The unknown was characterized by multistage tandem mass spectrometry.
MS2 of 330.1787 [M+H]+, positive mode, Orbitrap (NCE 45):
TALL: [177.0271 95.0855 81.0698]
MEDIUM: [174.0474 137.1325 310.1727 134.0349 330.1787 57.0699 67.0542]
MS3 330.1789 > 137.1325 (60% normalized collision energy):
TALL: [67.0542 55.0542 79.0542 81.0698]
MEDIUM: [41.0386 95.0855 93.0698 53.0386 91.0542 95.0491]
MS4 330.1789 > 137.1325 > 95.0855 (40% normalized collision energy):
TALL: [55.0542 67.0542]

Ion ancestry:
C16H23F3N3O+ -(C6H6F3N3O)-> C10H17+ -(C3H6)-> C7H11+
{"formula": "C16H22F3N3O", "name": "1,3,3-trimethyl-6-[1-methyl-5-(trifluoromethyl)-1H-pyrazole-4-carbonyl]-6-azabicyclo[3.2.1]octane", "smiles": "Cn1ncc(C(=O)N2CC3(C)CC2CC(C)(C)C3)c1C(F)(F)F"}
